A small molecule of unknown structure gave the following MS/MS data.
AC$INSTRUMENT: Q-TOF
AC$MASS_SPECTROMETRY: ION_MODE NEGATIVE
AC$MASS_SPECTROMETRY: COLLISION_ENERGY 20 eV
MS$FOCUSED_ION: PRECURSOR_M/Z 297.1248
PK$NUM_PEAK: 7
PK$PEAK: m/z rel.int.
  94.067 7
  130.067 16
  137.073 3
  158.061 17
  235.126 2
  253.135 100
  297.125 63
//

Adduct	[M-H]-
Neutral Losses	CO2 (carbon dioxide) to 253.135
Formula	C17H18N2O3
Smiles	Cc1ccc(C(=O)N2Cc3ccccc3CC2C(=O)O)n1C
Name	2-(1,5-dimethyl-1H-pyrrole-2-carbonyl)-1,2,3,4-tetrahydroisoquinoline-3-carboxylic acid
